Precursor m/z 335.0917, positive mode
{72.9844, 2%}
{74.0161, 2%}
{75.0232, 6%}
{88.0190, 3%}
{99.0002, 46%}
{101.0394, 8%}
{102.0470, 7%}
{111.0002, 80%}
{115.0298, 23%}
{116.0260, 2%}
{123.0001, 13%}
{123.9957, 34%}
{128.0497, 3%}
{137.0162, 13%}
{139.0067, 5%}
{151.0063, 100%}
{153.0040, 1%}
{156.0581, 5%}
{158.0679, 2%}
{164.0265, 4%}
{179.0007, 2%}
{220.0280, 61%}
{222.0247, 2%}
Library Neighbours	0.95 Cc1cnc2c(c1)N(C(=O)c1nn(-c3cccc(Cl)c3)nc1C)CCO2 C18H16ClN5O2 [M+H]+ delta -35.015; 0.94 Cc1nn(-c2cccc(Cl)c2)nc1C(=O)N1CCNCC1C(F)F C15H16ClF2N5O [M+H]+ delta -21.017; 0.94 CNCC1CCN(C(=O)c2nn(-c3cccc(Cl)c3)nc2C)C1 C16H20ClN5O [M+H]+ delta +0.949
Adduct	[M+H]+
Formula	C15H15ClN4O3
Fragments	220.0280 C10H7ClN3O+; 111.0002 C6H4Cl+; 75.0232 C6H3+
Smiles	c1(Cl)cccc(-n2nc(C)c(C(=O)N3CCCC3C(=O)O)n2)c1
Instrument	Bruker timsTOF Pro 2
Collision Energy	60 eV
Ccs	178.8
